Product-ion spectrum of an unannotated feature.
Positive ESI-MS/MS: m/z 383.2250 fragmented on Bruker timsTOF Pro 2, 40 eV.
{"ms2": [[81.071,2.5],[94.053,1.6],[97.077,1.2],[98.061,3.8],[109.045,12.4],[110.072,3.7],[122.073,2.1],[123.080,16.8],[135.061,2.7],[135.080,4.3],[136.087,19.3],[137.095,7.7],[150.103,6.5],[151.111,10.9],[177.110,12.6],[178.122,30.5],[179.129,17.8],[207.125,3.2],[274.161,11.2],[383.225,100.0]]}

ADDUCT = [M+H]+
FORMULA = C22H27FN4O
SMILES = Cc1nccc(N2CCN(C(=O)C3(c4cccc(F)c4)CCCCC3)CC2)n1
